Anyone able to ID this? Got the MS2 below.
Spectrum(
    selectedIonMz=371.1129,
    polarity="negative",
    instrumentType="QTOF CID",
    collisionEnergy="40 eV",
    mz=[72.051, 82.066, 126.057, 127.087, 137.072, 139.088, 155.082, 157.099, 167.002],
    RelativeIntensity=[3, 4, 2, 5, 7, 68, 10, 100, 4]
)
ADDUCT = [M+HCOO]-
PRECURSOR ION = C15H20ClN4O5-
FORMULA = C14H19ClN4O3
SMILES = CNC(=O)CC1CN(C(=O)NCc2ccncc2Cl)CC1O
